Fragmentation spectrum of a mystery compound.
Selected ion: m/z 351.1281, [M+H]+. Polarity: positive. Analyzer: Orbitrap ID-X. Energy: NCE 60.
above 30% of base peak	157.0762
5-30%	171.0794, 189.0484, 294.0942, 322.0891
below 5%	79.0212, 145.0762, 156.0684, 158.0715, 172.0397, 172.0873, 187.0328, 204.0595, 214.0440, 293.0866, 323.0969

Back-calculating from [M+H]+, 351.1281 - 1.0073 yields a neutral mass of 350.1208 Da.
formula_candidates=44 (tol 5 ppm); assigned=C19H18N4OS; error=+2.0 ppm; rdbe=13
Product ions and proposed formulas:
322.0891 C17H14N4OS+, loss of C2H5
293.0866 C16H13N4S+, loss of C3H6O
189.0484 C10H9N2S+, loss of C9H10N2O
Bond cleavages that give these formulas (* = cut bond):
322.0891 *Oc1ccc(Nc2nc(-c3c(C)nc4ccccn34)cs2)cc1
293.0866 *c1ccc(Nc2nc(-c3c(*)nc4ccccn34)cs2)cc1
Candidate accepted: CCOc1ccc(Nc2nc(-c3c(C)nc4ccccn34)cs2)cc1, C19H18N4OS.
